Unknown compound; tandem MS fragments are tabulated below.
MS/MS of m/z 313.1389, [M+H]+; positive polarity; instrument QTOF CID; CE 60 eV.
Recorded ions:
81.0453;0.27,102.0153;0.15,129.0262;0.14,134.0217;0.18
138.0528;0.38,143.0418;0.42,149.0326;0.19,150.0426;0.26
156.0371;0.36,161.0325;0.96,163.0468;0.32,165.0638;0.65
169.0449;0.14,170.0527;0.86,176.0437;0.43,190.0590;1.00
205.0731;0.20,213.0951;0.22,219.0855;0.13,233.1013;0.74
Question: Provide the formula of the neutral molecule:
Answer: C13H15F3N6
Question: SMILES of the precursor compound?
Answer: CN(C)c1cc(C(F)(F)F)nc(N(C)Cc2ncccn2)n1
